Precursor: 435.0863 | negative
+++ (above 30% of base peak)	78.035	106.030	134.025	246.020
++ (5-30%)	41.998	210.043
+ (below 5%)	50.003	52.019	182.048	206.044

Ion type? [M-H]-
Which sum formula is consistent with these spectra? C22H17ClN4O4
Identified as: 2-CHLORO-N-(4-{[5-(4-METHOXYPHENYL)-1,3,4-OXADIAZOL-2-YL]METHOXY}PHENYL)PYRIDINE-3-CARBOXAMIDE
Any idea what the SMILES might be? COc1ccc(-c2nnc(COc3ccc(NC(=O)c4cccnc4Cl)cc3)o2)cc1
Which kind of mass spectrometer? Orbitrap ID-X, MSn scans merged into one pseudo-MS2
CE: NCE 15/20/40/60 merged
